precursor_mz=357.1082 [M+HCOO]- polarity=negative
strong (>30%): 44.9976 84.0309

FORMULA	C12H17ClN6O2
RDBE	7
SMILES	CCOc1cc(CNn2nnnc2N)cc(Cl)c1OCC
INSTRUMENT	Orbitrap ID-X
COLLISION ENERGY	NCE 20%
